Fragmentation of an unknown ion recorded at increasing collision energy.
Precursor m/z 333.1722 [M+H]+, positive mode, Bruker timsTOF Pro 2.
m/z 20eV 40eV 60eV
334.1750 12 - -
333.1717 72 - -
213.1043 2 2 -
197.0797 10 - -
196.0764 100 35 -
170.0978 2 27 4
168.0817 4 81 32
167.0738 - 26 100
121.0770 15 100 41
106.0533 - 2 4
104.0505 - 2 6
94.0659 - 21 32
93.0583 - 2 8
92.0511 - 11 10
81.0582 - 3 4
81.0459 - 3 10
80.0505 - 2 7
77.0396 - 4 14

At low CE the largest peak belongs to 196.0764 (C13H10NO+); by high CE, 167.0738 (C12H9N+) is largest.
Question: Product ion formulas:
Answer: 196.0764 C13H10NO+; 170.0978 C12H12N+; 168.0817 C12H10N+; 167.0738 C12H9N+; 121.0770 C7H9N2+; 94.0659 C6H8N+; 92.0511 C6H6N+; 81.0459 C4H5N2+
Question: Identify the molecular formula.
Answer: C20H20N4O
Question: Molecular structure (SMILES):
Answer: O=C(NC1CCc2[nH]ncc2C1)c1cccc(Nc2ccccc2)c1
Question: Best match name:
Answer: 3-(phenylamino)-N-(4,5,6,7-tetrahydro-1H-indazol-5-yl)benzamide
